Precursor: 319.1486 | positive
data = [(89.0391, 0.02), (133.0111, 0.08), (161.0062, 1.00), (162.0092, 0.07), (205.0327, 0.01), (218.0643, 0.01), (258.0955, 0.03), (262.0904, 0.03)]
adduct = [M+H]+
neutral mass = 318.1402
candidate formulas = C10H22N8S2 (+1.4 ppm), C22H19FO (-2.1 ppm), C17H22N2O2S (+3.5 ppm); 46 CHNOPSFCl formulas within 10 ppm
formula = C17H22N2O2S
groups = amide; alcohol; tertiary amine; benzene ring; piperazine; thiophene
smiles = CC1CN(C(=O)c2csc3ccccc23)CC(C)N1CCO
instrument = Bruker timsTOF Pro 2
collision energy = 40 eV
ccs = 176.4
